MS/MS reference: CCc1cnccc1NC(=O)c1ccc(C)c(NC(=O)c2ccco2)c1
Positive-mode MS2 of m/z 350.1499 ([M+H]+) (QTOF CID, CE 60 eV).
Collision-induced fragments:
BIG PEAKS (> 30 %):
95.013	144.082	172.077	200.072
MID-SIZE PEAKS (5–30 %):
77.039	79.055	81.034	107.050	109.053	115.055	117.070	124.076	127.055	128.059	129.065	143.073
